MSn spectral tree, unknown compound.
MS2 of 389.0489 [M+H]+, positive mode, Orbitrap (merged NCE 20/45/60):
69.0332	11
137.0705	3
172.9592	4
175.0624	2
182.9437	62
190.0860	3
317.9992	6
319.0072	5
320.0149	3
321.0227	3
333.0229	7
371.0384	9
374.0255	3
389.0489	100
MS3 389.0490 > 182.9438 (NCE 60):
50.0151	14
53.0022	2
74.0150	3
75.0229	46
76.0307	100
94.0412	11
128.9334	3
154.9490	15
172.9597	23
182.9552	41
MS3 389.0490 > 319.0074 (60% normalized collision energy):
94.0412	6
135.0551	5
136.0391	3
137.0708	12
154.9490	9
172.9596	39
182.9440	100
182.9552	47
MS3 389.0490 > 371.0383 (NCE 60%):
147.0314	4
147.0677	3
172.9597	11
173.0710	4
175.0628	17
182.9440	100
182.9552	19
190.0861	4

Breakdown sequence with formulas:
C18H18BrN2O3+ -(C11H14N2O2)-> C7H4BrO+
C18H18BrN2O3+ -(C4H6O)-> C14H12BrN2O2+
C18H18BrN2O3+ -(H2O)-> C18H16BrN2O2+
Question: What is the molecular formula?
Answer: C18H17BrN2O3
Question: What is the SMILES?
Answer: COc1cc(NC(=O)c2cccc(Br)c2)ccc1N1CCCC1=O
